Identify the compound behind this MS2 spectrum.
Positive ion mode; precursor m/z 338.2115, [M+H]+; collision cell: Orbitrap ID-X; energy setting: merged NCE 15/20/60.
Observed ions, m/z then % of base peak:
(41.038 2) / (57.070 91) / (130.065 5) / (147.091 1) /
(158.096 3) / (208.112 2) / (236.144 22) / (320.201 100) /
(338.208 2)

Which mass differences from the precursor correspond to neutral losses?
H2O (water) to 320.201
So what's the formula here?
C22H27NO2
Q: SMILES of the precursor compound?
CC(C)(C)C(=O)N1CCCC1C(O)(c1ccccc1)c1ccccc1
